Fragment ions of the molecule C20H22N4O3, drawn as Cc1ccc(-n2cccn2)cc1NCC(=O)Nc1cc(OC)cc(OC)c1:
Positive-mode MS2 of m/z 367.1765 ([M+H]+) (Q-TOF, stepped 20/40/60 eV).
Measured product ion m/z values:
strong (>30%): 186.103 [C11H12N3+]
medium (5-30%): 154.087 [C8H12NO2+] 157.077 [C10H9N2+] 158.083 159.091 [C10H11N2+] 171.080 367.177 [C20H23N4O3+]
weak (<5%): 91.054 [C7H7+] 117.057 [C8H7N+] 118.064 [C8H8N+] 130.065 [C9H8N+] 131.071 132.076 144.070 [C9H8N2+] 169.076 [C11H9N2+] 170.078
CCS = 182.2
